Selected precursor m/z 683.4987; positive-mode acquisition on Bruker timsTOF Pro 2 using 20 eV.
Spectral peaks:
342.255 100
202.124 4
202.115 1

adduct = [2M+H]+
formula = C21H31N3O
smiles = O=C(c1ccc(N2CCCCCC2)cc1)N(C1CCNCC1)C1CC1
